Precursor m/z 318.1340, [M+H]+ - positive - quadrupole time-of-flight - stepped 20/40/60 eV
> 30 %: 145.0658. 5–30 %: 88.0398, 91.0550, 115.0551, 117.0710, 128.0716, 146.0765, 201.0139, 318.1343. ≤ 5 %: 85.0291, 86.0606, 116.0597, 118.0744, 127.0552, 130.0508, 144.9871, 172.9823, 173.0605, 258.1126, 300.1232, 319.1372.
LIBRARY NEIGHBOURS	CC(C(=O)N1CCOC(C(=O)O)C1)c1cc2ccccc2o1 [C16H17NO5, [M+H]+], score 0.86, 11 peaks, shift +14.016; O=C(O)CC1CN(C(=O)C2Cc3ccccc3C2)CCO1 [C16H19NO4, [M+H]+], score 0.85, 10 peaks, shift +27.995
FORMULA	C17H19NO5
GROUPS	carboxylic acid; amide; benzene ring; morpholine; furan
SMILES	CC(C(=O)N1CCOC(CC(=O)O)C1)c1cc2ccccc2o1
